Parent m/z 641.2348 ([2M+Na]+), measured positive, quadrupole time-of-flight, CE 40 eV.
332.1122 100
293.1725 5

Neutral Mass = 309.1226
Formula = C16H15N5O2
Fragments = 332.1122 C16H15N5NaO2+
